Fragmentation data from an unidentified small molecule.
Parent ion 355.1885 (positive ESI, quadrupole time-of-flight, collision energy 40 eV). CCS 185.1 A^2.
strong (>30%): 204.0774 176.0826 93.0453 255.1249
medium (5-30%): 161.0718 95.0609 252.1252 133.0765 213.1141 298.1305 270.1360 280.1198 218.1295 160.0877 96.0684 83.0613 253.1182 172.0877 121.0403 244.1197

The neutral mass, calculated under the [M+H]+ assumption, is 355.1885 - 1.0073 = 354.1812 Da.
51 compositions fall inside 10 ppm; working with C18H22N6O2 (+2.3 ppm; RDBE 11).
Annotated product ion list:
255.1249 C14H15N4O+, loss of C4H8N2O
252.1252 C14H14N5+, loss of C4H9NO2
204.0774 C10H10N3O2+, loss of C8H13N3
176.0826 C9H10N3O+, loss of C9H13N3O
161.0718 C9H9N2O+, loss of C9H14N4O
95.0609 C5H7N2+, loss of C13H16N4O2
93.0453 C5H5N2+, loss of C13H18N4O2
Candidate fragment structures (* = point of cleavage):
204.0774 *C(=O)CCC(*)NC(=O)c1nccc(C)n1
95.0609 *c1nccc(C)n1
93.0453 *c1nccc(C)n1
So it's Cc1ccnc(C(=O)NC2CCC(=O)N(C3CC3)C2c2nccn2C)n1, which fits C18H22N6O2.
